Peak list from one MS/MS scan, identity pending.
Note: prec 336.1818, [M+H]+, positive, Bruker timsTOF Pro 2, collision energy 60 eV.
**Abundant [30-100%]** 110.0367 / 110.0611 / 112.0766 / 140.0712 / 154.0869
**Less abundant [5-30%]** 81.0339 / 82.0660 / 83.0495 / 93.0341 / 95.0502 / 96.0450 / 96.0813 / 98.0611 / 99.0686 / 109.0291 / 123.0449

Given [M+H]+, one obtains M = 336.1818 - 1.0073 = 335.1745 Da.
Tolerance 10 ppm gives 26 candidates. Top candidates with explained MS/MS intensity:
C11H25N7O3S +1.7 ppm, 100%
C16H22FN5O2 -3.7 ppm, 100%
C18H25NO5 +3.7 ppm, 100%
C17H26N3O2P -5.2 ppm, 100%
Fragment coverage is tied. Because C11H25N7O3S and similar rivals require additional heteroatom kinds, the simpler C18H25NO5 is chosen (+3.7 ppm; RDBE 7).
Annotated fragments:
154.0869 C8H12NO2+, loss of C10H14O3
140.0712 C7H10NO2+, loss of C11H16O3
112.0766 C6H10NO+, loss of C12H16O4
110.0611 C6H8NO+, loss of C12H18O4
110.0367 C6H6O2+, loss of C12H20NO3
98.0611 C5H8NO+, loss of C13H18O4
82.0660 C5H8N+, loss of C13H18O5
Fragments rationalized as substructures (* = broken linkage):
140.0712 *N1CCOCC12CCOC2
110.0367 *Oc1ccc(O*)cc1
Correct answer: CCCOc1ccc(OCC(=O)N2CCOCC23CCOC3)cc1 with formula C18H25NO5
